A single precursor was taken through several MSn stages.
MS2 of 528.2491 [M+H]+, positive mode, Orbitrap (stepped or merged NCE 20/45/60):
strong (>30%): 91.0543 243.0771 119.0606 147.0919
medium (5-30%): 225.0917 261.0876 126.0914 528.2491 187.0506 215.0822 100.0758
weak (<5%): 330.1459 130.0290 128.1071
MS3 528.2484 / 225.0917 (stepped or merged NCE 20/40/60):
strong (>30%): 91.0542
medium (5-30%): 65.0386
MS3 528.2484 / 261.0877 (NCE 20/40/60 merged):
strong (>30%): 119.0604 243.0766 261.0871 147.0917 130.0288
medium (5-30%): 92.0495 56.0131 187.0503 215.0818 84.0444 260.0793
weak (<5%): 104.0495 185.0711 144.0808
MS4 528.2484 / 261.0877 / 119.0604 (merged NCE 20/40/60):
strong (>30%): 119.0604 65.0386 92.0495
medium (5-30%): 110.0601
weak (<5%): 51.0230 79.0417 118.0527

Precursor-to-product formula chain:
C31H34N3O5+, minus C16H21N3O3 gives C15H13O2+
Formula: C31H33N3O5
Smiles: Cc1cc(C(O)=C2C(=O)C(=O)N(CCCN3CCOCC3)C2c2ccncc2)ccc1OCc1ccccc1
